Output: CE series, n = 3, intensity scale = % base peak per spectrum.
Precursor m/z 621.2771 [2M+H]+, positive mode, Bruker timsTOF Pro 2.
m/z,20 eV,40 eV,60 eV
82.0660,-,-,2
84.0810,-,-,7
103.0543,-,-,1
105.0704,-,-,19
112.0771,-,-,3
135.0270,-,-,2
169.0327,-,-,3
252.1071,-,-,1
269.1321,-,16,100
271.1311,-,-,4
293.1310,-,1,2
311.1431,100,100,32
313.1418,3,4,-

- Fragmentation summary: 269.1321 C13H21N2O2S+; 105.0704 C8H9+
- Neutral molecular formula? C15H22N2O3S
- Molecular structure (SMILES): CCc1ccccc1S(=O)(=O)NCC1CCN(C(C)=O)C1
- Record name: N-[(1-acetylpyrrolidin-3-yl)methyl]-2-ethylbenzene-1-sulfonamide
